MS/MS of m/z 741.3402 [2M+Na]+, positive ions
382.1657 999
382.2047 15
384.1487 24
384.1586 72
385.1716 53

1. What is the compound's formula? C20H26ClN3O
2. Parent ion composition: C40H52Cl2N6NaO2+
3. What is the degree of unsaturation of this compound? 9
4. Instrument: Bruker timsTOF Pro 2
5. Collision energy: 40 eV
6. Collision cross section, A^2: 263.7
